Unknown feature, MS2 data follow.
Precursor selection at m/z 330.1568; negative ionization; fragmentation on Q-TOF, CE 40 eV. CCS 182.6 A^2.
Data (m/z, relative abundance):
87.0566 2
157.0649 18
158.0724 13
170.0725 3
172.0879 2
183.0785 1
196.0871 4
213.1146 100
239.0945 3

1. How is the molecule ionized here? [M+HCOO]-
2. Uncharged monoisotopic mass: 285.1590
3. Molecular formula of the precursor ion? C16H20N5O3-
4. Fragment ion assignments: 239.0945 C13H11N4O-; 213.1146 C12H13N4-; 196.0871 C12H10N3-; 158.0724 C9H8N3-
5. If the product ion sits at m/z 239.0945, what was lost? C3H9NO2
6. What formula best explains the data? C15H19N5O
7. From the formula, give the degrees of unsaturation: 9
8. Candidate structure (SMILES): CCNC(=O)NC1CCc2nnc(-c3ccccc3)n2C1
